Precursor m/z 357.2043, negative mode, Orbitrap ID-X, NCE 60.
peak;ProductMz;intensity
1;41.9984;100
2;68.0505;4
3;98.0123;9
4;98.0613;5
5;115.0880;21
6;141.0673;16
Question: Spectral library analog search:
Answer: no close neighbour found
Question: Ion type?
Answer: [M-H]-
Question: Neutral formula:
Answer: C18H26N6O2
Question: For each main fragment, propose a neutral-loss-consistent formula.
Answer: 141.0673 C6H9N2O2-, 115.0880 C5H11N2O-, 41.9984 CNO-
Question: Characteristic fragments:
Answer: 41.9984 = cyanate
Question: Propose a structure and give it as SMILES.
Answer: CCCc1c(NC(=O)NC(CCC)C(N)=O)cnn1-c1cc(C)ccn1
